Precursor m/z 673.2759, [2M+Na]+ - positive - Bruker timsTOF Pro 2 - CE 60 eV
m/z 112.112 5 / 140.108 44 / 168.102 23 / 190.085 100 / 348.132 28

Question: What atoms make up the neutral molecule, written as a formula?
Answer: C18H19N3O3
Question: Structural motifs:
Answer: lactam, benzene ring, furan
Question: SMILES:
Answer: O=C1CCCCCCN1Cc1nc(-c2cc3ccccc3o2)no1
